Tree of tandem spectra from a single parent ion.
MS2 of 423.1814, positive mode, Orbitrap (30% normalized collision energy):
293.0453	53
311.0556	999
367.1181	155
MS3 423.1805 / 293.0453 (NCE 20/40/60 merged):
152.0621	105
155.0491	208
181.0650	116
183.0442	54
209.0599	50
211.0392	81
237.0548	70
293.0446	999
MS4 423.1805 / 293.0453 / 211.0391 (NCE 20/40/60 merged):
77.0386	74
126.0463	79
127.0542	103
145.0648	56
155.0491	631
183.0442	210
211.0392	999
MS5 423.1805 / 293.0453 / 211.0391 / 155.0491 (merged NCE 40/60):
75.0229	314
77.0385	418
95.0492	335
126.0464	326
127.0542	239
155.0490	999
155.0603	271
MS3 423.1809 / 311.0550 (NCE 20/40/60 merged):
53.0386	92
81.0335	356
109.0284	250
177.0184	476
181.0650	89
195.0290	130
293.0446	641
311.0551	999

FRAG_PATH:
C25H27O6+, minus C8H18O gives C17H9O5+
C25H27O6+, minus C8H16 gives C17H11O6+
1. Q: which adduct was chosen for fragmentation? [M+H]+
2. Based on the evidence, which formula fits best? C25H26O6
3. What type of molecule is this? Isoflavans
4. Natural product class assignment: Shikimates and Phenylpropanoids > Isoflavonoids
5. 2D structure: CC(C)=CCc1c(O)c(CC=C(C)C)c2occ(-c3ccc(O)cc3O)c(=O)c2c1O
6. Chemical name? 8-prenylluteone
